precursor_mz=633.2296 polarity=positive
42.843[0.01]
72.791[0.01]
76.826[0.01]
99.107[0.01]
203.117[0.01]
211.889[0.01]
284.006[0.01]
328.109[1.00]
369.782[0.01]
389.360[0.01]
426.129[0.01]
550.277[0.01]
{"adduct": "[2M+Na]+", "formula": "C15H19N3O2S", "precursor_ion": "C30H38N6NaO4S2+", "rdbe": "8", "groups": "alcohol, methoxy, thioether, benzene ring", "smiles": "COCC(O)CSc1n[nH]c(-c2ccc3c(c2)CCC3)n1", "name": "(2R)-1-{[5-(2,3-dihydro-1H-inden-5-yl)-1H-1,2,4-triazol-3-yl]sulfanyl}-3-methoxypropan-2-ol", "instrument": "Bruker timsTOF Pro 2", "collision_energy": "60 eV", "ccs": "237.6"}
